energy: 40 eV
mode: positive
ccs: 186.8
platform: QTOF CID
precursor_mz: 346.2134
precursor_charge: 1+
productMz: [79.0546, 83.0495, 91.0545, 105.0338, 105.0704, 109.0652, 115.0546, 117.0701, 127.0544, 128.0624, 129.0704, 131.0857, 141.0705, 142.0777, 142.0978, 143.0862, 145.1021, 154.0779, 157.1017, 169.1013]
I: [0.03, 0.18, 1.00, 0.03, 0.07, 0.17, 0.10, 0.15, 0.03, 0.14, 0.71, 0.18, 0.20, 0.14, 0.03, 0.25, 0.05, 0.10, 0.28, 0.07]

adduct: [M+H]+
formula: C19H27N3O3
smiles: CCCc1nc(CNC(c2ccccc2)C2(CO)CCOCC2)no1
name: {4-[phenyl({[(5-propyl-1,2,4-oxadiazol-3-yl)methyl]amino})methyl]oxan-4-yl}methanol
